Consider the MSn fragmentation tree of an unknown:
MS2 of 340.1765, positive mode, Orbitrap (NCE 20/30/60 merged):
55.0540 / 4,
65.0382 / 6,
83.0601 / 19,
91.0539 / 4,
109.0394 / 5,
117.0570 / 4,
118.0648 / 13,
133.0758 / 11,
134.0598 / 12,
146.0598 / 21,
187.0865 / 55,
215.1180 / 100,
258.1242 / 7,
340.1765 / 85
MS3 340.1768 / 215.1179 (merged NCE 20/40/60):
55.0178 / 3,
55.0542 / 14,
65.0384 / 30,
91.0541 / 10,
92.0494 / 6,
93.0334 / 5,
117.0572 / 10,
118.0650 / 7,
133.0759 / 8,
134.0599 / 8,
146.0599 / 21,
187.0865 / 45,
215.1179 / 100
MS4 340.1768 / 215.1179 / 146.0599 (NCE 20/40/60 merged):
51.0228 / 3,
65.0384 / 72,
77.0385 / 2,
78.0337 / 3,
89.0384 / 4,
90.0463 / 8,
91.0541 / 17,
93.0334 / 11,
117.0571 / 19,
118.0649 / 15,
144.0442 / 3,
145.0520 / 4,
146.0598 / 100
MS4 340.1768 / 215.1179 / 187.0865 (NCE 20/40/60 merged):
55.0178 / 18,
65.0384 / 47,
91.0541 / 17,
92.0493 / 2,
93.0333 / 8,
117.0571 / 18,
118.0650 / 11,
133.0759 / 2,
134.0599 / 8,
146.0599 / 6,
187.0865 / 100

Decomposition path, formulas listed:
C18H22N5O2+, minus C5H7N3O gives C13H15N2O+, minus C4H7N gives C9H8NO+
C18H22N5O2+, minus C5H7N3O gives C13H15N2O+, minus C2H4 gives C11H11N2O+
Which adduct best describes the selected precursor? [M+H]+
Which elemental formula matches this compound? C18H21N5O2
Inferred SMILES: c1cc(C(C)=NNC(=O)c2ccn(C)n2)ccc1NC(=O)C1CCC1
